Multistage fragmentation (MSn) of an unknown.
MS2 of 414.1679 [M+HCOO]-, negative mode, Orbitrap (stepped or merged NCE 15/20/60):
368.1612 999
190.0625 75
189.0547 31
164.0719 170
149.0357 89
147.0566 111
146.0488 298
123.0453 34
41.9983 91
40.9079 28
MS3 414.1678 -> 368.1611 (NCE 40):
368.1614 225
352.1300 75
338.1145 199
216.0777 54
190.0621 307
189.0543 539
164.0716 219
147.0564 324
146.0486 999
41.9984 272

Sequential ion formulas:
C21H24N3O6- -(CH2O2)-> C20H22N3O4-
1. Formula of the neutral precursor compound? C20H23N3O4
2. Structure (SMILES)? COc1cc(C)c(C(C)NC(=O)c2ccc3[nH]c(=O)n(C)c3c2)cc1OC
3. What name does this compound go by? N-[1-(4,5-dimethoxy-2-methylphenyl)ethyl]-3-methyl-2-oxo-2,3-dihydro-1H-1,3-benzodiazole-5-carboxamide
